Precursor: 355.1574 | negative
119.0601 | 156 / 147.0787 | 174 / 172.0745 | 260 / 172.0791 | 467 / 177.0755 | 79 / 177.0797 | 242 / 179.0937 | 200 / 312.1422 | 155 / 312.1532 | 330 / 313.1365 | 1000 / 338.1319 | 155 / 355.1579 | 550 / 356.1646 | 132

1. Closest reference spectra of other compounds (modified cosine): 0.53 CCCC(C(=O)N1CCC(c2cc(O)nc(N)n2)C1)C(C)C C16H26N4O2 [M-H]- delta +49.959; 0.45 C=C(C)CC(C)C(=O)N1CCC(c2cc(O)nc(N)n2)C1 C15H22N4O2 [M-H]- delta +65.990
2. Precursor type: [M-H]-
3. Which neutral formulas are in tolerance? C19H21FN4O2 (-0.5 ppm), C19H24N4OS (-6.8 ppm), C19H30ClO2P (-7.1 ppm), C19H26F2O2S (+7.1 ppm); 57 CHNOPSFCl formulas within 10 ppm
4. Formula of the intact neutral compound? C19H21FN4O2
5. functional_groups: amide; benzene ring; pyrrolidine; pyrimidine; aryl fluoride
6. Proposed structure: Nc1nc(O)cc(C2CCN(C(=O)C3(Cc4ccccc4F)CC3)C2)n1
7. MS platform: Bruker timsTOF Pro 2
8. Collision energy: 40 eV
9. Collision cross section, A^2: 196.4
